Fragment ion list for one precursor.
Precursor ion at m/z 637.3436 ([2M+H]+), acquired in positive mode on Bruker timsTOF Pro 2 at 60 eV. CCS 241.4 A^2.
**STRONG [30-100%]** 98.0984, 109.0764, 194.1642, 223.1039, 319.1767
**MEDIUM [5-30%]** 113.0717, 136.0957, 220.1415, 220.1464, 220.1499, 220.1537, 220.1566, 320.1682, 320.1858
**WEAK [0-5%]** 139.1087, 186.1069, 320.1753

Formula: C14H21F3N4O
Smiles: FC(F)(F)CNC(=O)N1CCCCCC1c1c(C)n[nH]c1C
